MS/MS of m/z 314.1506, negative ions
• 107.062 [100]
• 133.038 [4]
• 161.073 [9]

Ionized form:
[M-H]-
Proposed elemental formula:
C17H21N3O3
Identify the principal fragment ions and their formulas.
161.073 C9H9N2O-; 107.062 C6H7N2-
Please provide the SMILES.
Cc1cccc(NC(=O)CCNC(=O)c2occc2C(C)C)n1
Compound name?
N-(6-methylpyridin-2-yl)-3-{[3-(propan-2-yl)furan-2-yl]formamido}propanamide
Instrument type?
Bruker timsTOF Pro 2
Which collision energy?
40 eV
Collision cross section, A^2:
179.3
